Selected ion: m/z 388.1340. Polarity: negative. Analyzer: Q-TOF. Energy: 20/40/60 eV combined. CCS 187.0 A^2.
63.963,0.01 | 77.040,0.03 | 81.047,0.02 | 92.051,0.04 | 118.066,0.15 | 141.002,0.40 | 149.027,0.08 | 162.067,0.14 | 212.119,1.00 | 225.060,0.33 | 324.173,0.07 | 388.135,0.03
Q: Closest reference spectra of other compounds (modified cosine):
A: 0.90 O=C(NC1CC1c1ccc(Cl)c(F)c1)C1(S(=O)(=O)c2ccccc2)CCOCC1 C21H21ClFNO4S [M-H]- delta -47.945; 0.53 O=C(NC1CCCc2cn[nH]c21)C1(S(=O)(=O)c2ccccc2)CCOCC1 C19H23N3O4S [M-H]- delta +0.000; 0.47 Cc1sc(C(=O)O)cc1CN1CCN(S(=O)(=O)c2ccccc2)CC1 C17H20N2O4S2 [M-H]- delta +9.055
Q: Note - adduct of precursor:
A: [M-H]-
Q: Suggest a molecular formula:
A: C19H23N3O4S
Q: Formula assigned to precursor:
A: C19H22N3O4S-
Q: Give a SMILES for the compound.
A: O=C(NC1CCc2[nH]ncc2C1)C1(S(=O)(=O)c2ccccc2)CCOCC1
